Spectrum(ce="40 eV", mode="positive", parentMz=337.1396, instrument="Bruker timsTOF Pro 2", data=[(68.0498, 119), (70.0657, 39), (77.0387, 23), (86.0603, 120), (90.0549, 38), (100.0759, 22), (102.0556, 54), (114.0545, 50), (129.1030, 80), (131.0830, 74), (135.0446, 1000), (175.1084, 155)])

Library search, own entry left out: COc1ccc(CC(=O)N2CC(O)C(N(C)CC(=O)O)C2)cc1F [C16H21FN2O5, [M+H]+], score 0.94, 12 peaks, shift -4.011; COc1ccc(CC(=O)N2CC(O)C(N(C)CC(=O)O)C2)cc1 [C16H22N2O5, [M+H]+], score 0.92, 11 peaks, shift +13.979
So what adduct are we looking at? [M+H]+
Which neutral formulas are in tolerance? C16H20N2O6 (+0.6 ppm), C17H18F6 (+3.1 ppm), C17H16N6O2 (-3.4 ppm), C11H21ClF4N4O (-5.0 ppm), C16H29ClOS2 (-7.5 ppm); 65 CHNOPSFCl formulas within 10 ppm
Which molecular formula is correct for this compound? C16H20N2O6
Formula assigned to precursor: C16H21N2O6+
Note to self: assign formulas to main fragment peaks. 175.1084 C7H15N2O3+; 135.0446 C8H7O2+; 131.0830 C5H11N2O2+; 129.1030 C6H13N2O+; 114.0545 C5H8NO2+; 102.0556 C4H8NO2+; 86.0603 C4H8NO+; 68.0498 C4H6N+
SMILES: CN(CC(=O)O)C1CN(C(=O)Cc2ccc3c(c2)OCO3)CC1O
